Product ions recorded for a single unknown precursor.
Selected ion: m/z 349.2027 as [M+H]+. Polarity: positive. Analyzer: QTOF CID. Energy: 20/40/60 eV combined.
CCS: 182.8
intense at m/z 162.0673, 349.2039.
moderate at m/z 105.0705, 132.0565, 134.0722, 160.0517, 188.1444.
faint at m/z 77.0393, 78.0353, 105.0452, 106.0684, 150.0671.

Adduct [M+H]+ -> M = 349.2027 - 1.0073 = 348.1954 Da
Candidates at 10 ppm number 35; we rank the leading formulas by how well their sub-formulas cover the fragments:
C18H25FN4O2 -2.1 ppm, 98%
C21H24N4O +1.2 ppm, 97%
C18H28N4OS -8.5 ppm, 97%
C13H26ClFN8 +0.4 ppm, 66%
C14H21FN10 +5.6 ppm, 39%
Rather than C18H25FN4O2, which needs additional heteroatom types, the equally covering C21H24N4O is selected (+1.2 ppm, RDBE 12).
Here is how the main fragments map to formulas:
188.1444 C13H18N+, loss of C8H7N3O
162.0673 C8H8N3O+, loss of C13H17N
160.0517 C8H6N3O+, loss of C13H19N
132.0565 C7H6N3+, loss of C14H19NO
105.0705 C8H9+, loss of C13H16N4O
Assign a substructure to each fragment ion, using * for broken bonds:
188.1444 *N1CCCC(Cc2ccc(C)cc2)C1
162.0673 *C(=O)c1cnc2n[nH]c(C)c2c1
160.0517 *C(=O)c1cnc2n[nH]c(C)c2c1
132.0565 *c1cnc2n[nH]c(C)c2c1
Formula C21H24N4O - structure Cc1ccc(CC2CCCN(C(=O)c3cnc4n[nH]c(C)c4c3)C2)cc1.
